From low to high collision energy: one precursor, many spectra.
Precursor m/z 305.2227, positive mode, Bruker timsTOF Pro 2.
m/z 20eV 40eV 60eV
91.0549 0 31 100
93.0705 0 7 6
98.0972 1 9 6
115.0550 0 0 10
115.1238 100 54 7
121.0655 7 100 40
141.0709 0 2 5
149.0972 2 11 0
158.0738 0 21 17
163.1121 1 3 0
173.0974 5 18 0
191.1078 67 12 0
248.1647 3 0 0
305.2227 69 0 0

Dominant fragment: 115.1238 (C6H15N2+) at low energy, 91.0549 (C7H7+) at high energy.
adduct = [M+H]+
fragments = 191.1078 C12H15O2+, 173.0974 C12H13O+, 158.0738 C11H10O+, 149.0972 C10H13O+, 121.0655 C8H9O+, 115.1238 C6H15N2+, 115.0550 C9H7+, 91.0549 C7H7+
formula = C18H28N2O2
smiles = COc1ccccc1CC(C)CC(=O)N1CC(C)NC(C)C1
